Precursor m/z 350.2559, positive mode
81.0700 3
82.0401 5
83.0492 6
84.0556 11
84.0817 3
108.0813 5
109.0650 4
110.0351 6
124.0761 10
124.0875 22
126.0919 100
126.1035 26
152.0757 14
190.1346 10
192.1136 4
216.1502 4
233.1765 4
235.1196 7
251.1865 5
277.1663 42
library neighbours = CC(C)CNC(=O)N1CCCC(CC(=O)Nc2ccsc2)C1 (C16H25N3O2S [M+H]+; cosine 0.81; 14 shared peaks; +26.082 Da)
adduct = [M+H]+
formula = C18H31N5O2
fragments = 277.1663 C14H21N4O2+, 126.1035 C6H12N3+, 126.0919 C7H12NO+, 124.0875 C6H10N3+, 84.0556 C3H6N3+
groups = amide; urea; piperidine; pyrazole
smiles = C(=O)(CC1CCCN(C(=O)NCC(C)C)C1)Nc1cnn(C(C)C)c1
name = N-(2-methylpropyl)-3-({[1-(propan-2-yl)-1H-pyrazol-4-yl]carbamoyl}methyl)piperidine-1-carboxamide
instrument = Bruker timsTOF Pro 2
collision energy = 40 eV
ccs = 197.4
